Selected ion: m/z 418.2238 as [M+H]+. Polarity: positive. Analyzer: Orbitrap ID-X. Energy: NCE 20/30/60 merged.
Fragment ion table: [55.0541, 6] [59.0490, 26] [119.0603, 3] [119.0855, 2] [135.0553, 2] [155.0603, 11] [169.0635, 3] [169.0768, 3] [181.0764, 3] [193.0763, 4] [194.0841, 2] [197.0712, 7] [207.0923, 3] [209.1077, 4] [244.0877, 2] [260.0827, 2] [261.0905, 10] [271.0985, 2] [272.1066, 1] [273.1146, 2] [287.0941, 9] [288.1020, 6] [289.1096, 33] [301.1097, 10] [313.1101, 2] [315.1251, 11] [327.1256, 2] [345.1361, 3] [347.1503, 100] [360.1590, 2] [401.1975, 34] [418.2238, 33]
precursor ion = C24H28N5O2+
fragments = 401.1975 C24H25N4O2+, 347.1503 C20H19N4O2+, 315.1251 C19H15N4O+, 301.1097 C18H13N4O+, 289.1096 C17H13N4O+, 287.0941 C17H11N4O+, 155.0603 C10H7N2+, 59.0490 C3H7O+
formula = C24H27N5O2
smiles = COCCOc1ccc2c(c1)ncn2-c1ccc2cccc(N3CCC(N)CC3)c2n1
